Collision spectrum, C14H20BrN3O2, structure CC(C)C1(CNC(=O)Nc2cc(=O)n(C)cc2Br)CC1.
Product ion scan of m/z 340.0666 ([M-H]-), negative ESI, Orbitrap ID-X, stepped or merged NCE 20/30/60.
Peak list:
mz: [78.9186,106.0171,121.0406,200.9667,340.0664]
intensity: [17,34,35,100,11]
